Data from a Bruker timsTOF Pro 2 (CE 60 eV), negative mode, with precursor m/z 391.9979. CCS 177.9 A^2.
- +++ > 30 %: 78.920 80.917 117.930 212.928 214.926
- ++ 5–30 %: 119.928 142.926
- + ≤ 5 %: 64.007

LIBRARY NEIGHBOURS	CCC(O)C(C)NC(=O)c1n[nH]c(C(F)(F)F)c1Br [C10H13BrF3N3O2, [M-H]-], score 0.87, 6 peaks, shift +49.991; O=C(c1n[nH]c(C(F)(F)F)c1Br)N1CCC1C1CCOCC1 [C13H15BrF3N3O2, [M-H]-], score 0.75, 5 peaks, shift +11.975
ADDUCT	[M-H]-
FORMULA	C12H11BrF3N5O2
FRAGMENTS	212.928 C4HBrF3N2-, 78.920 Br-
SMILES	Cc1noc(CC2(NC(=O)c3n[nH]c(C(F)(F)F)c3Br)CC2)n1
